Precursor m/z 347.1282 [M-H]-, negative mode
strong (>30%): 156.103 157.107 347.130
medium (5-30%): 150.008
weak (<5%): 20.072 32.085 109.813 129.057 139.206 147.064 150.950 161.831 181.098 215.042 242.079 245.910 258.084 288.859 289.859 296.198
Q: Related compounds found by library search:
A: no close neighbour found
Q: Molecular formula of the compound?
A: C17H21ClN4O2
Q: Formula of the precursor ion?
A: C17H20ClN4O2-
Q: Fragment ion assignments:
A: 156.103 C8H14NO2-
Q: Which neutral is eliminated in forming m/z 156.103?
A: C9H6ClN3
Q: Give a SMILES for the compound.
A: CC1CCC(C(=O)O)C(C)N1Cc1cn(-c2ccc(Cl)cc2)nn1
Q: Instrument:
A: Bruker timsTOF Pro 2
Q: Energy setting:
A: 20 eV
Q: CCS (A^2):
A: 192.3
